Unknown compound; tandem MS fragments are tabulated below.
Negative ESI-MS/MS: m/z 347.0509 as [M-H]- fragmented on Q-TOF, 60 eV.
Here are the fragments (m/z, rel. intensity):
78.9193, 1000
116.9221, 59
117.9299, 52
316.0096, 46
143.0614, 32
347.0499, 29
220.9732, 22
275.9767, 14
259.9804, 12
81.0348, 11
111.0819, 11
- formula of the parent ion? C15H16BrN4O-
- Determine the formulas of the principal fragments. 316.0096 C14H11BrN3O-, 143.0614 C9H7N2-, 78.9193 Br-
- To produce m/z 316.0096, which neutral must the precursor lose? CH5N
- Any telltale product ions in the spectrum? 78.9193 = bromide
- Top-ranked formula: C15H17BrN4O
- Contained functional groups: amide; primary amine; benzene ring; pyrrolidine; pyrazole; aryl bromide
- Top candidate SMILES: NCC1CCN(C(=O)c2[nH]nc(-c3ccccc3)c2Br)C1
- Identified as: 1-[1-(4-bromo-3-phenyl-1H-pyrazole-5-carbonyl)pyrrolidin-3-yl]methanamine
